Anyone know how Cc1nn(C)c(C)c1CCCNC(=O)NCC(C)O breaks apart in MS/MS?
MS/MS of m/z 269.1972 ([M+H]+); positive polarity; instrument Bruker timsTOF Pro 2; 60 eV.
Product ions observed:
BEGIN PEAKS
m/z 80.0507 intensiteit 28 C5H6N+
m/z 82.0662 intensiteit 171
m/z 94.0659 intensiteit 62 C6H8N+
m/z 109.0766 intensiteit 130 C6H9N2+
m/z 111.0927 intensiteit 73 C6H11N2+
m/z 121.0769 intensiteit 28 C7H9N2+
m/z 122.0850 intensiteit 23 C7H10N2+
m/z 123.0926 intensiteit 999 C7H11N2+
m/z 135.0924 intensiteit 37 C8H11N2+
m/z 137.1081 intensiteit 131 C8H13N2+
m/z 151.1237 intensiteit 57 C9H15N2+
END PEAKS
